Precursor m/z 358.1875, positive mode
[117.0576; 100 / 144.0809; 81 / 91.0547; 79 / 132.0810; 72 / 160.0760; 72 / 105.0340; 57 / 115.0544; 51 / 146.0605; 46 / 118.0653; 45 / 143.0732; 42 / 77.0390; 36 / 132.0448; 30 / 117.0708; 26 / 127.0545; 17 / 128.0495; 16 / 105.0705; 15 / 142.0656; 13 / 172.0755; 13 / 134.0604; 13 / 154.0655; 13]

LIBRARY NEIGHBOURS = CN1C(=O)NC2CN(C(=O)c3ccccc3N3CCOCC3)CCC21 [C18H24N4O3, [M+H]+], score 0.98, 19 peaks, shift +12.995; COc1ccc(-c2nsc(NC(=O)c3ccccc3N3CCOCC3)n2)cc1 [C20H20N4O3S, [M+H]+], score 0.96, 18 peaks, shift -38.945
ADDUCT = [M+H]+
FORMULA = C18H23N5O3
FRAGMENTS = 160.0760 C10H10NO+; 144.0809 C10H10N+; 132.0810 C9H10N+; 117.0576 C8H7N+; 105.0340 C7H5O+
GROUPS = amide; aniline nitrogen; benzene ring; morpholine
SMILES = Cc1n[nH]c(C2CN(C(=O)c3ccccc3N3CCOCC3)CCO2)n1
NAME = 2-(3-methyl-1H-1,2,4-triazol-5-yl)-4-[2-(morpholin-4-yl)benzoyl]morpholine
INSTRUMENT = Bruker timsTOF Pro 2
COLLISION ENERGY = 60 eV
CCS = 176.8
